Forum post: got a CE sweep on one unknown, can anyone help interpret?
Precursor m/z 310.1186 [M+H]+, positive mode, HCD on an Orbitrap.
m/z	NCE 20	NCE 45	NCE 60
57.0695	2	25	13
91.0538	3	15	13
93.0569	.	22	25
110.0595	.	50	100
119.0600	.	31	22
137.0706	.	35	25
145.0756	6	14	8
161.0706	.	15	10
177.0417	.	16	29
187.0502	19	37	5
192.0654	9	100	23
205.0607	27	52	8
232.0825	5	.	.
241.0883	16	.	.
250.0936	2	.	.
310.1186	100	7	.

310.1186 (C17H16N3O3+) dominates at low energy and 110.0595 (C6H8NO+) at high energy.
Fragments: 187.0502 C10H7N2O2+; 161.0706 C9H9N2O+; 145.0756 C9H9N2+; 119.0600 C7H7N2+; 110.0595 C6H8NO+; 93.0569 C6H7N+; 91.0538 C7H7+
Formula: C17H15N3O3
Smiles: N(C(=O)c1cnc2ccc(C)cn2c1=O)c1ccccc1OC
